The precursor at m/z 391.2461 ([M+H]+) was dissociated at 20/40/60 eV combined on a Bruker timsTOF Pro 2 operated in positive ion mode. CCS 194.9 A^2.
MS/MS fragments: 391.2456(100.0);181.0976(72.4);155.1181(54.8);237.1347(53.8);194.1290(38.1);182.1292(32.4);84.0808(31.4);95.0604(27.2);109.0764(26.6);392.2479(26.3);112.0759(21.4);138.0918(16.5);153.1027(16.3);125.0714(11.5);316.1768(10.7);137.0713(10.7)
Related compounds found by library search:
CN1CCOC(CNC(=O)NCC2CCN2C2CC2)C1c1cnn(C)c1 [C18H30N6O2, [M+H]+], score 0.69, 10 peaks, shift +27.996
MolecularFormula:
C19H30N6O3
Precursor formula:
C19H31N6O3+
Major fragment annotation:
237.1347 C11H17N4O2+; 194.1290 C10H16N3O+; 182.1292 C9H16N3O+; 181.0976 C9H13N2O2+; 155.1181 C8H15N2O+; 109.0764 C6H9N2+; 95.0604 C5H7N2+; 84.0808 C5H10N+
Structure, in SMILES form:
CN1CCOC(CNC(=O)NC2CC3CCCCN3C2=O)C1c1cnn(C)c1
